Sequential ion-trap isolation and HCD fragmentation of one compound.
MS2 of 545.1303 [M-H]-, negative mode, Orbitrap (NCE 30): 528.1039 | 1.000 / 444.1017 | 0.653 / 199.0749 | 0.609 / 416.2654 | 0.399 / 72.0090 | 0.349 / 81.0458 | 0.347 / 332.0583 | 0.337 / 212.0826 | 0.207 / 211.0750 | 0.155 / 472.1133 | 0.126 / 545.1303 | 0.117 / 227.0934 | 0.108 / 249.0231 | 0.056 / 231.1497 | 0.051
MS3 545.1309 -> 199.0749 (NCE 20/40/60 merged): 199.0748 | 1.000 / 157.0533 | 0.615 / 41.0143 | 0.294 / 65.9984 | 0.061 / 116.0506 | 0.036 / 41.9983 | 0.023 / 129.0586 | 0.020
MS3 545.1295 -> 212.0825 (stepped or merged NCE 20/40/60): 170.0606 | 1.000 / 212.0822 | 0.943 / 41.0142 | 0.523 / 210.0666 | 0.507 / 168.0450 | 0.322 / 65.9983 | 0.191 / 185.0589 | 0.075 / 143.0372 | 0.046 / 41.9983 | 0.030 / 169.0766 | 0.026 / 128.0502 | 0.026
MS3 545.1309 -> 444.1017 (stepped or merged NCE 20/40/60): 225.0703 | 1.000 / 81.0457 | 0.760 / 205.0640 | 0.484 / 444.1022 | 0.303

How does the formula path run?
C25H21ClF3N6O3- -(C13H11ClF3N3O2)-> C12H10N3O-
{"formula": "C25H22ClF3N6O3", "class": "Carboxylic acids and derivatives / Amino acids, peptides, and analogues", "smiles": "Cc1ccn(-c2cc(Cl)ccc2C(Oc2cc(-c3ccc(CC(N)C(=O)O)cc3)nc(N)n2)C(F)(F)F)n1", "name": "Telotristat"}
